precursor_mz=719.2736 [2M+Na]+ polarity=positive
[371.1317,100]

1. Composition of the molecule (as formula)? C17H21FN4OS
2. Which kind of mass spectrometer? Bruker timsTOF Pro 2
3. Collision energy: 40 eV
4. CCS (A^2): 257.1
